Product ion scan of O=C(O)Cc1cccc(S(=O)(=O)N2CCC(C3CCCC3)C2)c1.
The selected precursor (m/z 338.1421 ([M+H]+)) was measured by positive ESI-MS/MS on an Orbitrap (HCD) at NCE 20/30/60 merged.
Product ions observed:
# +++ (over 30%)
79.0539 [C6H7+], 138.1276 [C9H16N+], 338.1419 [C17H24NO4S+]
# ++ (5 to 30%)
67.0540 [C5H7+], 71.0728 [C4H9N+], 81.0697 [C6H9+], 107.0490 [C7H7O+], 228.0325 [C9H10NO4S+]
